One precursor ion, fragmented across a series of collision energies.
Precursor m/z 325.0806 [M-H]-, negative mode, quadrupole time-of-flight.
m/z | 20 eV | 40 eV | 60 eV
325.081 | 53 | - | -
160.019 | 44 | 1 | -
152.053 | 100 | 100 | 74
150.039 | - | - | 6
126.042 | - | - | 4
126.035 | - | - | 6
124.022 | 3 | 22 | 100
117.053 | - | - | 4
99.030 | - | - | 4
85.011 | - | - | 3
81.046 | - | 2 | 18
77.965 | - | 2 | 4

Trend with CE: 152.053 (C8H10NS-) dominant early, 124.022 (C6H6NS-) dominant late.
What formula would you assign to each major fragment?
160.019 C4H6N3O2S-, 152.053 C8H10NS-, 124.022 C6H6NS-, 81.046 C4H5N2-
Which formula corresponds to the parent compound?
C13H18N4O2S2
Can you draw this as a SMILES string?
Cn1cc(S(=O)(=O)NCCc2nc3c(s2)CCCC3)cn1
